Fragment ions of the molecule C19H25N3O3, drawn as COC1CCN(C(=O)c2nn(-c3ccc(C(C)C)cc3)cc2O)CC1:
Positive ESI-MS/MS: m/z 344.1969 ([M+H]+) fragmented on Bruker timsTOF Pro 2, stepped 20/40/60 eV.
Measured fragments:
```text
84.0811	18 = C5H10N+
91.0549	7 = C7H7+
104.0501	3
104.0627	6 = C8H8+
116.1078	15 = C6H14NO+
119.0863	4 = C9H11+
131.0739	6
132.0453	5
146.0971	6
186.0792	4 = C11H10N2O+
229.0976	100 = C13H13N2O2+
312.1707	12 = C18H22N3O2+
344.1976	56 = C19H26N3O3+
```
